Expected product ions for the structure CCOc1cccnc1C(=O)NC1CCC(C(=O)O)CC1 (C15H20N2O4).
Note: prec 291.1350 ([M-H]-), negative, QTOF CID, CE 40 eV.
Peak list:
mz,intensity
78.0347,6
94.0299,100
124.0752,12
142.0891,13
168.0679,14
201.1012,5
217.0981,2
219.1155,6
245.0961,6
263.1064,4
